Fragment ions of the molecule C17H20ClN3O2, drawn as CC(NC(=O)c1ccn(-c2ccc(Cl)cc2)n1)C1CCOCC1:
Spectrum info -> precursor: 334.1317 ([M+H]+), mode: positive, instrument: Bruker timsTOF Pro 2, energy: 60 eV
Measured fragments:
111.000 6 C6H4Cl+
114.034 10
115.042 11
123.000 2
141.045 14 C9H5N2+
142.053 100 C9H6N2+
150.011 9
170.049 4
205.017 77 C10H6ClN2O+
